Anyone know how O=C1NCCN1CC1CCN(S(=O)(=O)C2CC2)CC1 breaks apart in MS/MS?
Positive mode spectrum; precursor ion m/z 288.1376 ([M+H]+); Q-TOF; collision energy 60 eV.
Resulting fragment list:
80.051:16 "C5H6N+"
81.058:10 "C5H7N+"
82.066:35 "C5H8N+"
84.081:29 "C5H10N+"
87.056:19 "C3H7N2O+"
94.066:12 "C6H8N+"
96.082:42 "C6H10N+"
98.097:86 "C6H12N+"
99.056:100 "C4H7N2O+"
125.072:9 "C6H9N2O+"
126.079:9 "C6H10N2O+"
138.128:11 "C9H16N+"
CCS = 159.2
